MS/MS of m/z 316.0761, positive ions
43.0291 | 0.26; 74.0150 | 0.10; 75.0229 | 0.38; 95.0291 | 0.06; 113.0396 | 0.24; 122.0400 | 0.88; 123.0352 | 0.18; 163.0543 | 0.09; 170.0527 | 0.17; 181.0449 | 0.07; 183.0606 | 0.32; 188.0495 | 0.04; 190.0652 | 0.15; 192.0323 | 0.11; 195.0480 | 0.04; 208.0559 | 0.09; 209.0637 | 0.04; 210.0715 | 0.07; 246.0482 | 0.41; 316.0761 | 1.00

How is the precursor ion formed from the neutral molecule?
[M+H]+
Anyone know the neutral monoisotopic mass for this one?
315.0687
Anyone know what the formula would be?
C15H11ClFN5
Assign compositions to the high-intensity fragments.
95.0291 C6H4F+; 75.0229 C6H3+
Any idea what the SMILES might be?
Cc1cc(-c2nnc(N)nc2-c2ccc(F)cc2)cc(Cl)n1
Which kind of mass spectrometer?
Orbitrap ID-X, MSn scans merged into one pseudo-MS2
Collision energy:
NCE 20/40/45/60 merged
